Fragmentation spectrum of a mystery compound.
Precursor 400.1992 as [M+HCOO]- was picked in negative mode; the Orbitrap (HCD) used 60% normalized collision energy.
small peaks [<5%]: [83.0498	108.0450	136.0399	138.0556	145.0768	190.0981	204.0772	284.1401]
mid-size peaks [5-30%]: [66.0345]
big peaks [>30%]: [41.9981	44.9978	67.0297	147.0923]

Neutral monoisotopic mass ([M+HCOO]-): 400.1992 - 44.9982 = 355.2010 Da
Taking C19H25N5O2 from the 17 candidates at 5 ppm (+0.5 ppm error, RDBE 10).
Product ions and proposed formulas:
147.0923 C9H11N2-, loss of C11H15N3O4
138.0556 C7H8NO2-, loss of C13H18N4O2
67.0297 C3H3N2-, loss of C17H23N3O4
66.0345 C4H4N-, loss of C16H22N4O4
41.9981 CNO-, loss of C19H26N4O3; cyanate
Candidate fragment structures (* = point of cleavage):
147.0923 *c1c(C)nc(C2CC2)nc1C
138.0556 *CC1CC(O)C(NC(*)=O)C1
67.0297 *n1cccn1
Confirmed: c1ccnn1CC1CC(O)C(NC(=O)c2c(C)nc(C3CC3)nc2C)C1 (C19H25N5O2).
